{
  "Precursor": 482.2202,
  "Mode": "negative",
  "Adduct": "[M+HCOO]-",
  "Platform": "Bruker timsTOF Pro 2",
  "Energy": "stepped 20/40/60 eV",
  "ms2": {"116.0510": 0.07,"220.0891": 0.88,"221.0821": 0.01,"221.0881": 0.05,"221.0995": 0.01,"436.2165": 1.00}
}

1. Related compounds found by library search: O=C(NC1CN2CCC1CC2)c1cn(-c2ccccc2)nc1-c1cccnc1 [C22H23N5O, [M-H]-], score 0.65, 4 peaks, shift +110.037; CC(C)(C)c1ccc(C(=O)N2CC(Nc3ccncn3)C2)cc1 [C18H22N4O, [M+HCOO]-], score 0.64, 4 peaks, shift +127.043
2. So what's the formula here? C27H27N5O
3. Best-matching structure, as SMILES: O=C(NC1CCN(Cc2ccccc2)CC1)c1cn(-c2ccccc2)nc1-c1cccnc1
4. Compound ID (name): N-(1-benzylpiperidin-4-yl)-1-phenyl-3-(pyridin-3-yl)-1H-pyrazole-4-carboxamide
